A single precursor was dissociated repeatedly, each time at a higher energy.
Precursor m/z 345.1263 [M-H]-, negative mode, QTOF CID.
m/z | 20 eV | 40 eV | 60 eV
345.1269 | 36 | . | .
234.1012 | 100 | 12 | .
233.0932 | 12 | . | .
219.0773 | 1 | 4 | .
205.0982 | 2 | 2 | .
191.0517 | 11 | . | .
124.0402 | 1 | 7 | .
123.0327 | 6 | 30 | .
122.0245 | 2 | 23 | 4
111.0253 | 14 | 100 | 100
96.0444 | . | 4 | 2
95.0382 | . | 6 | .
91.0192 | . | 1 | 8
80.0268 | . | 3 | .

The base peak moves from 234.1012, C12H14N2O3-, at the lowest energy to 111.0253, C6H4FO-, at the highest.
1. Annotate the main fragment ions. 234.1012 C12H14N2O3-; 233.0932 C12H13N2O3-; 191.0517 C11H8FO2-; 123.0327 C6H5NO2-; 122.0245 C6H4NO2-; 111.0253 C6H4FO-
2. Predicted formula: C18H19FN2O4
3. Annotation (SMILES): O=C1CCC(NC(=O)c2ccc(COc3ccc(F)cc3)o2)CN1C
